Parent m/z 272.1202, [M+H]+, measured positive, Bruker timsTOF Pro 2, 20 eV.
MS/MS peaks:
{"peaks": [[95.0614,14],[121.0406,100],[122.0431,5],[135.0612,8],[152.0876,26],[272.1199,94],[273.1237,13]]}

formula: C15H14FN3O
smiles: O=C(Nc1cccnc1)NC1(c2ccccc2F)CC1
